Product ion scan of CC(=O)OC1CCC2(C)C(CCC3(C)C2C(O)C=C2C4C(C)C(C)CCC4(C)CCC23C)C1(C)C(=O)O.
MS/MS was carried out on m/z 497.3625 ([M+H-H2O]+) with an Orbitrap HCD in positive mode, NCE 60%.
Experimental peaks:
Tall, over 30%: 95.085 [C7H11+], 107.085 [C8H11+], 109.101 [C8H13+], 121.101 [C9H13+], 119.085 [C9H11+], 145.101 [C11H13+], 133.101 [C10H13+], 81.069 [C6H9+], 187.148 [C14H19+], 105.069 [C8H9+], 93.069 [C7H9+], 147.116 [C11H15+]
